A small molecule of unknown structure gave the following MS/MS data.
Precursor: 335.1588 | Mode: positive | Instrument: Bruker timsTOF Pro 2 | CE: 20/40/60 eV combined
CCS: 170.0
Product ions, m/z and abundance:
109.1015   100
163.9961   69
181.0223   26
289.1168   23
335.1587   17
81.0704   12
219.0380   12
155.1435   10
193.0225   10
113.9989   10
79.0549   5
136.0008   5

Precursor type [M+H]+; M(neutral) = 335.1588 - 1.0073 = 334.1515 Da.
Against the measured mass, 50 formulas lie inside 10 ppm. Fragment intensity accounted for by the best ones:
C15H21F3N2O3 +3.3 ppm, 100%
C13H18N8O3 +4.0 ppm, 70%
C12H22N4O7 +8.0 ppm, 72%
Formula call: C15H21F3N2O3 | +3.3 ppm | RDBE 5
With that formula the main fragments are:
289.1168 C13H16F3N2O2+, loss of ethanol (C2H6O)
219.0380 C8H6F3N2O2+, loss of C7H16O
181.0223 C5H4F3N2O2+, loss of C10H18O
163.9961 C5HF3NO2+, loss of C10H21NO
155.1435 C10H19O+, loss of C5H3F3N2O2
109.1015 C8H13+, loss of C7H9F3N2O3
81.0704 C6H9+, loss of C9H13F3N2O3
Structural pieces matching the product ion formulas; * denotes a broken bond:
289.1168 *C1CC(NC(=O)c2ncoc2C(F)(F)F)C1(CC)CC
181.0223 *NC(=O)c1ncoc1C(F)(F)F
163.9961 *C(=O)c1ncoc1C(F)(F)F
155.1435 *C1CC(OCC)C1(CC)CC
Hit: N-(3-ethoxy-2,2-diethylcyclobutyl)-5-(trifluoromethyl)-1,3-oxazole-4-carboxamide, C15H21F3N2O3, CCOC1CC(NC(=O)c2ncoc2C(F)(F)F)C1(CC)CC
